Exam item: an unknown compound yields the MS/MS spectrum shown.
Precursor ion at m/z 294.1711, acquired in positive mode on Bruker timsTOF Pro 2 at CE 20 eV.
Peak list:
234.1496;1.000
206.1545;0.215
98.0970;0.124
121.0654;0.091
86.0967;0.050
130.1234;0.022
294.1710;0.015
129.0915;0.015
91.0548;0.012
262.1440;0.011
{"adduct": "[M+H]+", "formula": "C16H23NO4", "groups": "ester; amide; methoxy; benzene ring", "smiles": "C(C)C(CC)(NC(=O)COc1ccccc1C)C(=O)OC"}
